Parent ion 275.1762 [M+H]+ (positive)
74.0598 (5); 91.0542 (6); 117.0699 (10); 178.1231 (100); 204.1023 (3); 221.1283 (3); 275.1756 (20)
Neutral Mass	274.1681
Candidate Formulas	C13H23FN2O3 (-1.3 ppm), C16H22N2O2 (+2.9 ppm), C14H27O3P (-3.1 ppm), C9H19FN8O (+8.5 ppm); 9 CHNOPSFCl formulas within 10 ppm
Formula	C16H22N2O2
Precursor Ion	C16H23N2O2+
Fragments	178.1231 C11H16NO+; 117.0699 C9H9+; 91.0542 C7H7+; 74.0598 C3H8NO+
Smiles	C=CC(C)NC(=O)N1CCOC(Cc2ccccc2)C1
Instrument	Bruker timsTOF Pro 2
Collision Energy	20 eV
Ccs	163.8
